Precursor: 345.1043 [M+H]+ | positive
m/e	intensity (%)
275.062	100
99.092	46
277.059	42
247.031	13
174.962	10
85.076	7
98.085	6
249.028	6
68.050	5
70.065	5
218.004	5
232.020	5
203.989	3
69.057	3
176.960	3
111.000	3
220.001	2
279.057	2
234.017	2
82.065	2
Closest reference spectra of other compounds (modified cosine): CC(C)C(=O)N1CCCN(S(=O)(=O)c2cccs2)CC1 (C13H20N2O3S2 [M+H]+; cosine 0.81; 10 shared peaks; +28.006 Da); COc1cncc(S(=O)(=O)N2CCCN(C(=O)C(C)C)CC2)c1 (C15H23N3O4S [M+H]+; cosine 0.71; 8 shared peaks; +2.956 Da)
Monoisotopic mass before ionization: 344.0961
Possible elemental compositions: C10H18F2N4O5S (+1.2 ppm), C11H19F6O3P (-1.7 ppm), C15H21ClN2O3S (+2.6 ppm), C15H15F3N2O4 (-4.0 ppm), C10H18F6N2O2S (-6.7 ppm); 95 CHNOPSFCl formulas within 10 ppm
Molecular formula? C15H21ClN2O3S
Formula, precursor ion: C15H22ClN2O3S+
Key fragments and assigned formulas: 275.062 C11H16ClN2O2S+, 232.020 C9H11ClNO2S+, 218.004 C8H9ClNO2S+, 174.962 C6H4ClO2S+, 99.092 C5H11N2+, 98.085 C5H10N2+, 70.065 C4H8N+, 68.050 C4H6N+
Annotation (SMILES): c1(Cl)ccccc1S(=O)(=O)N1CCCN(C(=O)C(C)C)CC1
Which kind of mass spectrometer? Bruker timsTOF Pro 2
CE: 40 eV
CCS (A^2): 169.8
